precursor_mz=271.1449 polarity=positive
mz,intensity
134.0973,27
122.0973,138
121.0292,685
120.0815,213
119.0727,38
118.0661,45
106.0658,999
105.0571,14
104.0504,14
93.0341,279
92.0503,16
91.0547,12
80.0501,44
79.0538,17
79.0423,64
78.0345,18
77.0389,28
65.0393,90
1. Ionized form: [M+H]+
2. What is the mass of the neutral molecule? 270.1368
3. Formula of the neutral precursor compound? C16H18N2O2
4. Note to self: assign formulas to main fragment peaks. 122.0973 C8H12N+; 121.0292 C7H5O2+; 120.0815 C8H10N+; 106.0658 C7H8N+; 93.0341 C6H5O+
5. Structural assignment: CC(C)(CNC(=O)c1ccccc1O)c1ccncc1
6. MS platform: Bruker timsTOF Pro 2
7. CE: 60 eV
8. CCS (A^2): 163.4
